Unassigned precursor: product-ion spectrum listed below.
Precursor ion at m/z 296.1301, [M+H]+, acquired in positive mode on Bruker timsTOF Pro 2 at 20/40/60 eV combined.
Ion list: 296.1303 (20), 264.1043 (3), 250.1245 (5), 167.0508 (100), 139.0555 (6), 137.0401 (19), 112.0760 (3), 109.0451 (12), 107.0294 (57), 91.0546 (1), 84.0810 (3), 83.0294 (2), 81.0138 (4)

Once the [M+H]+ adduct is accounted for, M = 296.1301 - 1.0073 = 295.1228 Da.
Formula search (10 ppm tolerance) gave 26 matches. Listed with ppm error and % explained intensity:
C15H18FNO4 +2.8 ppm, 100%
C11H23ClN3O2P +4.0 ppm, 52%
C8H15F2N7O3 +8.1 ppm, 61%
Best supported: C15H18FNO4, mass error +2.8 ppm, RDBE 7.
Proposed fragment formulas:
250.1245 C14H17FNO2+, loss of formic acid (or H2O + CO) (CH2O2)
167.0508 C9H8FO2+, loss of C6H11NO2
139.0555 C8H8FO+, loss of C7H11NO3
137.0401 C8H6FO+, loss of C7H13NO3
109.0451 C7H6F+, loss of C8H13NO4; fluorobenzyl
107.0294 C7H4F+, loss of C8H15NO4
Cleavage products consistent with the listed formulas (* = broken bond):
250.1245 *C1(C)CCN(C(=O)c2ccc(F)c(COC)c2)C1
167.0508 *C(=O)c1ccc(F)c(COC)c1
139.0555 *c1ccc(F)c(COC)c1
137.0401 *c1ccc(F)c(COC)c1
The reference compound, COCc1cc(C(=O)N2CCC(C)(C(=O)O)C2)ccc1F, has the formula C15H18FNO4.
